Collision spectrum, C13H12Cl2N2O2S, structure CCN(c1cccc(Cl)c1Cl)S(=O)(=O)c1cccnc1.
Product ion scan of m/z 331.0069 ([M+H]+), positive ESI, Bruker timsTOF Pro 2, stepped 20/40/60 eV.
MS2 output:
strong (>30%): 79.042 144.012 173.988 331.007
medium (5-30%): 96.045 188.004 189.011
weak (<5%): 138.011
